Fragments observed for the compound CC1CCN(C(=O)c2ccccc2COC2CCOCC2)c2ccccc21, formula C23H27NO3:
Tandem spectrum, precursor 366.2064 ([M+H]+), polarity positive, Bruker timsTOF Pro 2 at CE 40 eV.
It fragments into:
91.055 / 0.16 (C7H7+); 119.050 / 0.49 (C8H7O+); 135.045 / 1.00 (C8H7O2+); 204.082 / 0.76 (C15H10N+)
218.097 / 0.14 (C16H12N+); 222.092 / 0.56 (C15H12NO+); 236.108 / 0.23 (C16H14NO+); 264.139 / 0.96 (C18H18NO+)
